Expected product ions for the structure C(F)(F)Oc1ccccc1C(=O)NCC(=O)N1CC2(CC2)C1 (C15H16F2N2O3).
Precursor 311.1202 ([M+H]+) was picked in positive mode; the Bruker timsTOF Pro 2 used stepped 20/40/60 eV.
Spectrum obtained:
MZ: [67.055, 74.016, 75.023, 84.081, 95.030, 121.029, 123.025, 124.077, 171.026, 200.053, 228.047, 271.108]
abundance: [8.7, 3.4, 9.4, 40.8, 49.0, 6.7, 43.9, 2.2, 100.0, 13.2, 18.7, 2.5]
assignment: ["C5H7+", "C6H2+", "C6H3+", "C5H10N+", "C6H4F+", "C7H5O2+", "C7H4FO+", null, "C8H5F2O2+", "C9H8F2NO2+", "C10H8F2NO3+", "C15H15N2O3+"]
CCS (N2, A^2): 169.7
